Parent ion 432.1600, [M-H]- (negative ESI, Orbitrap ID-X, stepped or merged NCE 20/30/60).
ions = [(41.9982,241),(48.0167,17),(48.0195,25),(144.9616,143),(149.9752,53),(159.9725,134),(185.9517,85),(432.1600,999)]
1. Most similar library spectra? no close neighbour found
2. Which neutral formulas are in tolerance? C18H29Cl2F4N3 (-0.4 ppm), C27H25F2NS (-0.7 ppm), C22H20FN7O2 (+2.4 ppm), C23H29Cl2N3O (-3.4 ppm), C27H22F3NO (+4.4 ppm); 78 CHNOPSFCl formulas within 5 ppm
3. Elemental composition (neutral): C23H29Cl2N3O
4. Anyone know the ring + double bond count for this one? 10
5. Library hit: NAcM-OPT
6. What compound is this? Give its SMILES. CCCCN1CCC(N(Cc2ccccc2)C(=O)Nc2ccc(Cl)c(Cl)c2)CC1
